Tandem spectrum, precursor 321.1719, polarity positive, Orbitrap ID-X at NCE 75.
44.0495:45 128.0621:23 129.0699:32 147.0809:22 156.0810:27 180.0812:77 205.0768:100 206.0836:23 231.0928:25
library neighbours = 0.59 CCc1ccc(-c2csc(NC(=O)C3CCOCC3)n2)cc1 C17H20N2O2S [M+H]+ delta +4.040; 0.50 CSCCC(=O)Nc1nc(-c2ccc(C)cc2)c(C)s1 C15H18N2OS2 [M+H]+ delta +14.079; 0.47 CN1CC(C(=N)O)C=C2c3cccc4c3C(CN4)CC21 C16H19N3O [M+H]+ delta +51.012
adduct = [M+H]+
candidate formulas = C16H21FN4O2 (-0.7 ppm), C11H22ClFN8 (+2.0 ppm), C19H20N4O (+2.8 ppm), C18H25ClN2O (-2.9 ppm); 17 CHNOPSFCl formulas within 5 ppm
formula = C19H20N4O
class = Piperidines / Phenylpiperidines
groups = amide; secondary amine; benzene ring; piperidine; pyrazole
smiles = NC(=O)c1cccc2cn(-c3ccc(C4CCCNC4)cc3)nc12
name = Niraparib
